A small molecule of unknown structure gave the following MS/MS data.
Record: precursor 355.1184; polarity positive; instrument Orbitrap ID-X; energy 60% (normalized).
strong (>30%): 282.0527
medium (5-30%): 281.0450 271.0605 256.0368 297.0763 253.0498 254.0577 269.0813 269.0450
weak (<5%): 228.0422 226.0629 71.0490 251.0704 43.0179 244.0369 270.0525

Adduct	[M+H]+
Formula	C20H18O6
Smiles	o1c2cccc(OC)c2c(=O)c2c(O)c3c(cc12)OC1(C)CCCC3O1
Name	Chaetoxanthone B
